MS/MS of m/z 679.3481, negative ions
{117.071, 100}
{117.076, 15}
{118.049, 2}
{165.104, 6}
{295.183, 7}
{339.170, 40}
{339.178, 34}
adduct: [2M-H]-
neutral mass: 340.1787
formula: C20H24N2O3
rdbe: 10
name: rac-(3R,4R)-1-(1-ethyl-2,5-dimethyl-1H-pyrrole-3-carbonyl)-4-phenylpyrrolidine-3-carboxylic acid
smiles: CCn1c(C)cc(C(=O)N2CC(C(=O)O)C(c3ccccc3)C2)c1C
instrument: Bruker timsTOF Pro 2
collision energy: 60 eV
ccs: 261.6
